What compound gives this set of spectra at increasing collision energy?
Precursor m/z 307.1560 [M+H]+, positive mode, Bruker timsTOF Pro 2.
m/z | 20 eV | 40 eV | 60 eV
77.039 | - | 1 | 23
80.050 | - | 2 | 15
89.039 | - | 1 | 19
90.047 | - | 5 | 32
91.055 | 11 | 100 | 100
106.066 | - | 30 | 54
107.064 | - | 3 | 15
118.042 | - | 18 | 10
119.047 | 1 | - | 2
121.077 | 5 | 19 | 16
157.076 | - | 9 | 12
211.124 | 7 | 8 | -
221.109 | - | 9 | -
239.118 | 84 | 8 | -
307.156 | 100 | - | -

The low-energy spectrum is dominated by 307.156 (C18H19N4O+), the high-energy spectrum by 91.055 (C7H7+).
{"fragments": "239.118 C15H15N2O+, 157.076 C10H9N2+, 121.077 C7H9N2+, 106.066 C7H8N+, 91.055 C7H7+, 90.047 C7H6+, 89.039 C7H5+, 80.050 C5H6N+", "formula": "C18H18N4O", "smiles": "CC(NC(=O)c1ccc(Cn2cccn2)cc1)c1ccncc1"}
